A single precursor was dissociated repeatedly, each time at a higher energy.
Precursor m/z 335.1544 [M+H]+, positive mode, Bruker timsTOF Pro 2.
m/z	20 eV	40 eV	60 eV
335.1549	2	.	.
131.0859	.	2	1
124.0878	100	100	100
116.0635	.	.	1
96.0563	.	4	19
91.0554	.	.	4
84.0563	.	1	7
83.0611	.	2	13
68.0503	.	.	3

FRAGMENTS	124.0878 C6H10N3+
FORMULA	C16H22N4O2S
SMILES	Cc1nc(C(C)(C)NS(=O)(=O)c2ccc3c(c2)CCCC3)n[nH]1
NAME	N-[2-(5-methyl-1H-1,2,4-triazol-3-yl)propan-2-yl]-5,6,7,8-tetrahydronaphthalene-2-sulfonamide
